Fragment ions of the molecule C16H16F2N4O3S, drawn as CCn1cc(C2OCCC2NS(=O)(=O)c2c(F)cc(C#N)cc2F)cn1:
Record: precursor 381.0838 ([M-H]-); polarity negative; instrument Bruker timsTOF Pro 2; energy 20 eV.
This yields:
mz	118.0109	120.0255	138.0163	173.0518	297.1158	317.1225	341.0724	361.0784	381.0843
RA	0.022	0.023	0.432	0.091	0.311	0.167	0.075	0.041	1.000
annotation	-	C7H3FN-	C7H2F2N-	-	-	-	C16H13N4O3S-	C16H14FN4O3S-	C16H15F2N4O3S-
